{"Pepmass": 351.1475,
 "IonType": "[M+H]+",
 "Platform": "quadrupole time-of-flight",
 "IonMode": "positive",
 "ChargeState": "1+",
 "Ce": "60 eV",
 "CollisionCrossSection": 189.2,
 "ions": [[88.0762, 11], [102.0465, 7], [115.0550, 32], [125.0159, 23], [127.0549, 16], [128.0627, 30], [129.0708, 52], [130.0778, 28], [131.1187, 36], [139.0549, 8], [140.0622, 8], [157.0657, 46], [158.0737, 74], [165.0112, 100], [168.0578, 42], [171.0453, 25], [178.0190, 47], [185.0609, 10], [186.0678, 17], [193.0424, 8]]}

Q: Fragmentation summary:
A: 178.0190 C10H7ClO+, 165.0112 C9H6ClO+, 157.0657 C11H9O+, 131.1187 C6H15N2O+, 130.0778 C10H10+, 129.0708 C10H9+, 128.0627 C10H8+, 115.0550 C9H7+
Q: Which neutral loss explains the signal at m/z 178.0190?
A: C8H17N2O2
Q: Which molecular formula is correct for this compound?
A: C18H23ClN2O3
Q: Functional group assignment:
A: amide; alcohol; tertiary amine; benzene ring; piperazine; aryl chloride
Q: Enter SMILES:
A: O=C(C1CC12CCOc1ccc(Cl)cc12)N1CCN(CCO)CC1
